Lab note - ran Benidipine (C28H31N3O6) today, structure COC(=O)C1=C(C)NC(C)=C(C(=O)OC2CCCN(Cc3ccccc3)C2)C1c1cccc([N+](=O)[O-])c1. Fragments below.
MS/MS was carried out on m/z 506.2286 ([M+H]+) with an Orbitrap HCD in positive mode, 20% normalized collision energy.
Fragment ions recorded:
506.2274 [9] "C28H32N3O6+", 315.0979 [23] "C16H15N2O5+", 192.1385 [49] "C12H18NO+", 174.1279 [100] "C12H16N+", 91.0549 [3] "C7H7+"
